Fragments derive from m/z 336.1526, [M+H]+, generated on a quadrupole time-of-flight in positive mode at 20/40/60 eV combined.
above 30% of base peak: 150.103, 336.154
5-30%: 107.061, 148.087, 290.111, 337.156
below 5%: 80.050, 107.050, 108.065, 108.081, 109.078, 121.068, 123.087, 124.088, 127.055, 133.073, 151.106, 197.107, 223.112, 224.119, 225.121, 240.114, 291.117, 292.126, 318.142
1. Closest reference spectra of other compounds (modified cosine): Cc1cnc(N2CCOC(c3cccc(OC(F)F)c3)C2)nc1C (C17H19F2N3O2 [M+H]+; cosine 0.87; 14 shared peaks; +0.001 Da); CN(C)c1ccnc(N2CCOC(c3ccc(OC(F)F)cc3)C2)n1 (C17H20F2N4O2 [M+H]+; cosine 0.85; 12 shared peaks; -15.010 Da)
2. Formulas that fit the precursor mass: C12H17N9O3 (-0.3 ppm), C17H19F2N3O2 (+2.4 ppm), C12H20ClF2N7 (+4.9 ppm), C13H26N3O3PS (+6.2 ppm), C22H19F2N (-9.6 ppm); 45 CHNOPSFCl formulas within 10 ppm
3. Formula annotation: C17H19F2N3O2
4. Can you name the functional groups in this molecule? benzene ring, morpholine, pyrimidine
5. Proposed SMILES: Cc1cnc(N2CCOC(c3ccc(OC(F)F)cc3)C2)nc1C
